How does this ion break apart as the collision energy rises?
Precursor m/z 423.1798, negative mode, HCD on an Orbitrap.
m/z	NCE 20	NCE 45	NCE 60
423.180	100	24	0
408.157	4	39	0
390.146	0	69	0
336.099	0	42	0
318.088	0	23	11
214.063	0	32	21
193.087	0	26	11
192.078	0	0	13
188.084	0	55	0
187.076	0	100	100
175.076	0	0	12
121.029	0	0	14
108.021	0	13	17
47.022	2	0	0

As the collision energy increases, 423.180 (C25H27O6-) gives way to 187.076 (C12H11O2-) as the dominant ion.
ADDUCT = [M-H]-
FORMULA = C25H28O6
NAME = Dihydromunduletone
SMILES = COc1c(CC(=O)c2cc3c(cc2O)OC(C)(C)C(O)C3)ccc2c1C=CC(C)(C)O2
